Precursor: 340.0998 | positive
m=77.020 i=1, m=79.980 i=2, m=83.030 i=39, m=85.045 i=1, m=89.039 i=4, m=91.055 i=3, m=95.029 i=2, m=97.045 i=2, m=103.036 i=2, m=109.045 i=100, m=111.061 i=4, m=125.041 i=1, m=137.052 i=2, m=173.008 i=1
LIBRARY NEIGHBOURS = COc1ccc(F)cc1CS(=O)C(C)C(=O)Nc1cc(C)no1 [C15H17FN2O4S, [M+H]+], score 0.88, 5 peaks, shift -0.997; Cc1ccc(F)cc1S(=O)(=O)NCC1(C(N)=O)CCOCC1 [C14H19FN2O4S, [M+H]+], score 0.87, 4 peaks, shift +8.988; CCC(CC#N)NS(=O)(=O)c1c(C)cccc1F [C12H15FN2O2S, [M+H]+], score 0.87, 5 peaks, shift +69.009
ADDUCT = [M+H]+
FORMULA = C14H17F4NO2S
FRAGMENTS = 111.061 C7H8F+; 91.055 C7H7+; 89.039 C7H5+; 83.030 C5H4F+
SMILES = Cc1ccc(F)c(S(=O)(=O)NC2CCCCC2C(F)(F)F)c1
INSTRUMENT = Bruker timsTOF Pro 2
COLLISION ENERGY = 60 eV
CCS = 163.8
